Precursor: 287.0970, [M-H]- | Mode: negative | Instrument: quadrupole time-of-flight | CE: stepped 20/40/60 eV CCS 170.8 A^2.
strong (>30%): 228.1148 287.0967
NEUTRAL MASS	288.1045
FORMULA	C14H16N4OS
NAME	2-(2-phenylpyrrolidin-1-yl)-N-(1,3,4-thiadiazol-2-yl)acetamide
SMILES	c1(NC(=O)CN2CCCC2c2ccccc2)nncs1
